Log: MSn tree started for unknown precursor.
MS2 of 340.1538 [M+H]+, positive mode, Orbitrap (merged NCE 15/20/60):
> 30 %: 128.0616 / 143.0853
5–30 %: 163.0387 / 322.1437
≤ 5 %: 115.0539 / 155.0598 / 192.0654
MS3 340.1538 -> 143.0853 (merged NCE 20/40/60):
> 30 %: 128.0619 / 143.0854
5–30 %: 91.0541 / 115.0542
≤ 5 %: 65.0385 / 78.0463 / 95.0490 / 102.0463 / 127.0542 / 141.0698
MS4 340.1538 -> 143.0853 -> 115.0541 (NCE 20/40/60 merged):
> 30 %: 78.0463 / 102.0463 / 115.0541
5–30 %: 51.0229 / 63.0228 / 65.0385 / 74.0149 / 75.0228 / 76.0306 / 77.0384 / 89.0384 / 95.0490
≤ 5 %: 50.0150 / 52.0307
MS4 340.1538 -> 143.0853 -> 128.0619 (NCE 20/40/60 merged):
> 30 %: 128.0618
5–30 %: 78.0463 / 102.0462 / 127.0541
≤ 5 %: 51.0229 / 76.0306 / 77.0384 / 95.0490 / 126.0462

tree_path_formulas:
C20H22NO4+ -(C9H11NO4)-> C11H11+ -(C2H4)-> C9H7+
C20H22NO4+ -(C9H11NO4)-> C11H11+ -(CH3)-> C10H8+
1. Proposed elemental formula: C20H21NO4
2. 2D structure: COC(=O)c1ccc(C(=O)NCC2(O)CCc3ccccc3C2)cc1
